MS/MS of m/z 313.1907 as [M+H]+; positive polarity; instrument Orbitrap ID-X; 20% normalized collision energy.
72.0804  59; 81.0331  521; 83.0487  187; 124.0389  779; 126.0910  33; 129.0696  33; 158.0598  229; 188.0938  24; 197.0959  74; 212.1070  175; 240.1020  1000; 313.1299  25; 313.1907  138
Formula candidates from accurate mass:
C9H22F2N8O2 (+0.1 ppm), C19H24N2O2 (-1.1 ppm), C12H24N8S (-3.3 ppm); 13 CHNOPSFCl formulas within 5 ppm
Which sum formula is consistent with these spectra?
C19H24N2O2
Annotated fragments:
240.1020 C15H14NO2+, 158.0598 C10H8NO+, 124.0389 C6H6NO2+, 83.0487 C5H7O+, 81.0331 C5H5O+
Candidate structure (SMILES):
c1cc(C(=O)NC2Cc3ccccc3C2)oc1CN(CC)CC
